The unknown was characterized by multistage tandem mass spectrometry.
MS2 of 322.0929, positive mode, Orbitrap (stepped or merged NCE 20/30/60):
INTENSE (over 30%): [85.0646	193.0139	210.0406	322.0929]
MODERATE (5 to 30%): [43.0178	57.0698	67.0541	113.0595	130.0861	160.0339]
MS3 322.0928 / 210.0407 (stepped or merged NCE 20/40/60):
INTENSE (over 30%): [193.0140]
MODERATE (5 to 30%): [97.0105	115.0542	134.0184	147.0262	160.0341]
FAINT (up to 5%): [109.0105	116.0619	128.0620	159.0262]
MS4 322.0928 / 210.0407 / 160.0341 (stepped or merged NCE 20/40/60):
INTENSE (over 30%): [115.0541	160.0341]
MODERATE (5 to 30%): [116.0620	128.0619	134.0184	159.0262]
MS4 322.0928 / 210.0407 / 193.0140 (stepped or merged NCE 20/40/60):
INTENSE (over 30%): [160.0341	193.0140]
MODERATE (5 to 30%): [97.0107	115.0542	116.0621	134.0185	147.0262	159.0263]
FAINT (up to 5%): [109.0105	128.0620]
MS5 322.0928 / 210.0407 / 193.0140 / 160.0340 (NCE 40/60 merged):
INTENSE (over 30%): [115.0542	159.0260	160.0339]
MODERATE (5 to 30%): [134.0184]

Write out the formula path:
C16H20NO2S2+, minus C6H8O2 gives C10H12NS2+, minus H3N gives C10H9S2+, minus HS gives C10H8S+
Precursor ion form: [M+H]+
Candidate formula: C16H19NO2S2
Connectivity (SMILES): N(CCc1ccc(-c2ccsc2)s1)C(=O)C1CCOCC1
